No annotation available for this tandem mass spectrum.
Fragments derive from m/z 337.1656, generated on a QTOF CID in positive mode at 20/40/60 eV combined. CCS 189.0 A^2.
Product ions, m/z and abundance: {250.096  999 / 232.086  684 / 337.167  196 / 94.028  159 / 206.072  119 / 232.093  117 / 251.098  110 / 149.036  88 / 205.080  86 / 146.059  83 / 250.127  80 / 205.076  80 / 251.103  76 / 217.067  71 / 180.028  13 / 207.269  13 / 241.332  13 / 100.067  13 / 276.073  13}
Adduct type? [M+H]+. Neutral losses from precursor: C4H9NO (morpholine) to 250.096. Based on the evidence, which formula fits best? C19H20N4O2. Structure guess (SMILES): Cc1ccc(CN2CCOCC2)cc1NC(=O)c1ccc(C#N)cn1. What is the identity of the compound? 5-cyano-N-{2-methyl-5-[(morpholin-4-yl)methyl]phenyl}pyridine-2-carboxamide.
